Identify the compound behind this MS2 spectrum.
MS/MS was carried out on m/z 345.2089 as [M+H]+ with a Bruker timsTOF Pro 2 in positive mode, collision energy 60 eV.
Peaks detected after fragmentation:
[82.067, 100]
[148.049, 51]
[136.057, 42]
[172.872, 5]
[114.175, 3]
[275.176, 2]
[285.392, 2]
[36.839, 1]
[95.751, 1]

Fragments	148.049 C7H6N3O+, 136.057 C8H7FN+, 82.067 C5H8N+
Formula	C19H25FN4O
Smiles	n1c(C)c(CC(=O)NC2CCCN(c3cccc(F)c3)C2)c(C)n1C
Name	N-[1-(3-fluorophenyl)piperidin-3-yl]-2-(1,3,5-trimethyl-1H-pyrazol-4-yl)acetamide
